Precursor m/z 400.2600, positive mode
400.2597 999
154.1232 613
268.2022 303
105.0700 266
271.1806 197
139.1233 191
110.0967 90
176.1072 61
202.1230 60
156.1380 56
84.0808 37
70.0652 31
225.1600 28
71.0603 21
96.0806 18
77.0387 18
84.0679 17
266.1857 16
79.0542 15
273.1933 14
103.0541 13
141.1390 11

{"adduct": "[M+H]+", "candidate_formulas": "C23H33N3O3 (+1.3 ppm), C21H38NO4P (-2.8 ppm), C17H34N7O2P (+3.9 ppm); 45 CHNOPSFCl formulas within 10 ppm", "formula": "C23H33N3O3", "precursor_ion": "C23H34N3O3+", "rdbe": "9", "groups": "amide, lactam, tertiary amine, benzene ring, piperazine", "smiles": "Cc1cccc(CC(=O)N2CCN(C3CCCN(C4CCOCC4)C3=O)CC2)c1", "instrument": "Bruker timsTOF Pro 2", "collision_energy": "stepped 20/40/60 eV", "ccs": "201.1"}
